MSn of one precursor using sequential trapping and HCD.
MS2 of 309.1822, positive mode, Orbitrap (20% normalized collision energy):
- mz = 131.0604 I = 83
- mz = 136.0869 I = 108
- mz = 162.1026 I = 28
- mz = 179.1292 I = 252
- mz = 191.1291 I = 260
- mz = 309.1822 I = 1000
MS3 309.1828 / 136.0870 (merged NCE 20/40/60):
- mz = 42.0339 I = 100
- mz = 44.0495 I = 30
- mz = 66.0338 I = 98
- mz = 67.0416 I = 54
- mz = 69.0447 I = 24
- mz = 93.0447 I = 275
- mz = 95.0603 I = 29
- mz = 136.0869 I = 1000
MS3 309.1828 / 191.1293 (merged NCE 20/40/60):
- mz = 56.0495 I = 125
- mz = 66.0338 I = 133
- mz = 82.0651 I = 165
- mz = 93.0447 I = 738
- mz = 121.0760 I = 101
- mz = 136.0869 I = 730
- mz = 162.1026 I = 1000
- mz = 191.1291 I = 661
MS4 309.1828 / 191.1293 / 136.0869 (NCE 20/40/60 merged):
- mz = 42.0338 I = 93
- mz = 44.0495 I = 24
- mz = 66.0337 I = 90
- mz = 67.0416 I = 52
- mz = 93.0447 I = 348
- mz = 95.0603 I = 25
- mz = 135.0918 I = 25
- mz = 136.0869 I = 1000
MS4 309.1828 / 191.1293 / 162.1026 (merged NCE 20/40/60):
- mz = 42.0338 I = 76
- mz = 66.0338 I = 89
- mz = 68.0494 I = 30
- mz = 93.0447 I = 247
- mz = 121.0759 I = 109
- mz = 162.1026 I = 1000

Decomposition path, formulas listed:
C17H21N6+, minus C10H11N3 gives C7H10N3+
C17H21N6+, minus C7H6N2 gives C10H15N4+, minus C3H5N gives C7H10N3+
C17H21N6+, minus C7H6N2 gives C10H15N4+, minus CH3N gives C9H12N3+
Adduct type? [M+H]+
Give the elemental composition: C17H20N6
Putative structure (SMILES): Cc1nccc(N2CCN(Cc3nc4ccccc4[nH]3)CC2)n1
